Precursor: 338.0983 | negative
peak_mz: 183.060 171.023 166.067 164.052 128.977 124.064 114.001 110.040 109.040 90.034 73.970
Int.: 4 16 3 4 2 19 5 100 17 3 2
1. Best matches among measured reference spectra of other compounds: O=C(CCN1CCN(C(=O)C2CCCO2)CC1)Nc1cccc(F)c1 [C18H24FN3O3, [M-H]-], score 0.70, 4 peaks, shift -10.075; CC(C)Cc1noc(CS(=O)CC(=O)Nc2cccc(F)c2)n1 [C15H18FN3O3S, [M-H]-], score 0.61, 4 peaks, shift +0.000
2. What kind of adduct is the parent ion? [M-H]-
3. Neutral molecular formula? C15H18FN3O3S
4. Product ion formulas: 171.023 C6H7N2O2S-, 124.064 C6H8N2O-, 114.001 C4H4NOS-, 110.040 C6H5FN-, 109.040 C5H5N2O-
5. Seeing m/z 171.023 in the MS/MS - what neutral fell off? C9H10FNO
6. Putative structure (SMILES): CC(C)c1noc(CS(=O)C(C)C(=O)Nc2cccc(F)c2)n1
7. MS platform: Bruker timsTOF Pro 2
8. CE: 40 eV
9. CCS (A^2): 181.3
